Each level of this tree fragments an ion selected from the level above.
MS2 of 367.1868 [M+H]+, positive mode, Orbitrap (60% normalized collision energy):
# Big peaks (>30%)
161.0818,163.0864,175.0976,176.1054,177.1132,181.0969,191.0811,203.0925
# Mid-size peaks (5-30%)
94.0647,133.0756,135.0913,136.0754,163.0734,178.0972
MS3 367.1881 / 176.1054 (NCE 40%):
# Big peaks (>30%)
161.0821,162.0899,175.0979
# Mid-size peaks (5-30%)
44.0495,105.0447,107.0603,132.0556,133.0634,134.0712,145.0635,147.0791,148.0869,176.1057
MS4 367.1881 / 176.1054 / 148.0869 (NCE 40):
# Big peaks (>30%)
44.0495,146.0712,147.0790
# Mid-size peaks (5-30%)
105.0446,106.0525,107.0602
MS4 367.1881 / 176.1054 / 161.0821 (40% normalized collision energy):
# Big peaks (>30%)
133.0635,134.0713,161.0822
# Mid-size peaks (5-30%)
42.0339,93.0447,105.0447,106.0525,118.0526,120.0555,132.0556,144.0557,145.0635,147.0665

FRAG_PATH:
C19H23N6O2+, minus C10H11N2O2 gives C9H12N4+, minus CH2N gives C8H10N3+
C19H23N6O2+, minus C10H11N2O2 gives C9H12N4+, minus CH3 gives C8H9N4+
{"formula": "C19H22N6O2", "smiles": "CN(C)c1nc2ccc(NC(=O)c3cncc(N4CCOCC4)c3)cc2[nH]1", "name": "N-[2-(dimethylamino)-1H-1,3-benzodiazol-5-yl]-5-(morpholin-4-yl)pyridine-3-carboxamide"}
